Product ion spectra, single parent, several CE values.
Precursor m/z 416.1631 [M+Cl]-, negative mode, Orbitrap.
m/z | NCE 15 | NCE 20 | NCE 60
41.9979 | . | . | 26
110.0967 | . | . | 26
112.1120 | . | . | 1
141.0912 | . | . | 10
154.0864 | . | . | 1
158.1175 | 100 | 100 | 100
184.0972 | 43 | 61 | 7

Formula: C23H27NO4
Smiles: c12ccccc1-c1ccccc1C2COC(=O)NC(CCCCCC)C(=O)O
